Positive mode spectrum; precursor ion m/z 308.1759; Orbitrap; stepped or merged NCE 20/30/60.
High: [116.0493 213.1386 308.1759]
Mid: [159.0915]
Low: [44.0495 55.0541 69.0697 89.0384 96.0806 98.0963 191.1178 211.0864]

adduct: [M+H]+
precursor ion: C19H22N3O+
formula: C19H21N3O
smiles: N#Cc1ccc(CN2CCCC(COc3ccncc3)C2)cc1
